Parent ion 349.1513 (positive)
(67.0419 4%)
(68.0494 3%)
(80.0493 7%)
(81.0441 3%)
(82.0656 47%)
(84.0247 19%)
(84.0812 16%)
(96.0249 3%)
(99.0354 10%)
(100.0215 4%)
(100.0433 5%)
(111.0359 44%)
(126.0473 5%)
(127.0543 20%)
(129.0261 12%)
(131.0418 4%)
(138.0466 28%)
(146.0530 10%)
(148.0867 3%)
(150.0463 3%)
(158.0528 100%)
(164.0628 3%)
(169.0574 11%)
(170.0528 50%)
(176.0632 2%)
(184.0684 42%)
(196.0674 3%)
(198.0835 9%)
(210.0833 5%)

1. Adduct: [M+H]+
2. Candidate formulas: C14H22F2N4O2S (+2.5 ppm), C19H19F3N2O (-2.7 ppm), C11H21ClF4N6 (-3.5 ppm), C11H26FN2O7P (-6.2 ppm); 68 CHNOPSFCl formulas within 10 ppm
3. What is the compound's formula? C14H22F2N4O2S
4. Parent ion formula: C14H23F2N4O2S+
5. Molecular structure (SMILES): CCCCS(=O)(=O)N1CCC(CNc2nccc(C(F)F)n2)C1
6. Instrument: Bruker timsTOF Pro 2
7. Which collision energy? 60 eV
8. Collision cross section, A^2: 177.3
